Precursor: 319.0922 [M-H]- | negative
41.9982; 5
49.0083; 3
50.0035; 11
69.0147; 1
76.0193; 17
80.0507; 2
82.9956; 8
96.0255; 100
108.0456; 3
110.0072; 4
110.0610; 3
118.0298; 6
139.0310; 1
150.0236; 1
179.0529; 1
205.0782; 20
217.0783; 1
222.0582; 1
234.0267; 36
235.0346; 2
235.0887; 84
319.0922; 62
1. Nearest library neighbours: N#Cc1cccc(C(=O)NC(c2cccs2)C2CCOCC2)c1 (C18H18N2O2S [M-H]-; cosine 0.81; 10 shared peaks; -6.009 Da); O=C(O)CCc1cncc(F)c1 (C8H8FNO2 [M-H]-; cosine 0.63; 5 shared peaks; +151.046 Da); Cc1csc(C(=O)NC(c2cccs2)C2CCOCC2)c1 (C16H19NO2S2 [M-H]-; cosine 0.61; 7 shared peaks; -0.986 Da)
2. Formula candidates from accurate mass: C16H17FN2O2S (0.0 ppm), C9H17N6O5P (-1.0 ppm), C10H23Cl2FN4S (-3.0 ppm), C11H12F4N6O (-4.4 ppm); 33 CHNOPSFCl formulas within 5 ppm
3. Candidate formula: C16H17FN2O2S
4. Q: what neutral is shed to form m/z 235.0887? C4H4S
5. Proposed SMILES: c1ncc(C(=O)NC(c2cccs2)C2CCOCC2)cc1F
6. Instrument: Orbitrap ID-X, MSn scans merged into one pseudo-MS2
7. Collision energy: merged NCE 20/40/45/60
